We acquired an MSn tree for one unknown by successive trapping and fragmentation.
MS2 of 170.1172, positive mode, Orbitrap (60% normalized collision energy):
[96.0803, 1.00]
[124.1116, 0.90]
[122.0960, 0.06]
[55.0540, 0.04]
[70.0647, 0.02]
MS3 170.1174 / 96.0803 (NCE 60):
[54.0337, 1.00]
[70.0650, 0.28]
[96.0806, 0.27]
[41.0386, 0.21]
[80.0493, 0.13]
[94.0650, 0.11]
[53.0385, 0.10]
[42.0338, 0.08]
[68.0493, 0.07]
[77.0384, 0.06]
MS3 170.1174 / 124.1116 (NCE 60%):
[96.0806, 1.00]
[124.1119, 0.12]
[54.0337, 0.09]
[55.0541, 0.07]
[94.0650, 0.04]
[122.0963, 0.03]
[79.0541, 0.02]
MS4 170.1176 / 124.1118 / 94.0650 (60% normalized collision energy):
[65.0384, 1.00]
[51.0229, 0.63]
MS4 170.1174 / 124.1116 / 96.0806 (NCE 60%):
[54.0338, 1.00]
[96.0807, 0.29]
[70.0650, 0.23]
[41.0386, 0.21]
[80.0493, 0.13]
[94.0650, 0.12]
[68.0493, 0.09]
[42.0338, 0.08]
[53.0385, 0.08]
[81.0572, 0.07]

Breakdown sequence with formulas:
C9H16NO2+, minus C3H6O2 gives C6H10N+
C9H16NO2+, minus CH2O2 gives C8H14N+, minus C2H6 gives C6H8N+
C9H16NO2+, minus CH2O2 gives C8H14N+, minus C2H4 gives C6H10N+
Adduct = [M+H]+
Formula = C9H15NO2
Smiles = O=C(O)C1CCCC2CCCN21
